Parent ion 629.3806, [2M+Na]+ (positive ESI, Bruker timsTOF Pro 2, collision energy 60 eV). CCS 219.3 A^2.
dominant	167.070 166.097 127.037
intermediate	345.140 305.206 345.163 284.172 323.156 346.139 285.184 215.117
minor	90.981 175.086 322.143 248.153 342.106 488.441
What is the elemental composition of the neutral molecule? C17H25N3O2. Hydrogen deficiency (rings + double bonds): 7. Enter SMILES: CC1CCCCC1CC(=O)N1CCCC1c1ccc(O)nn1.
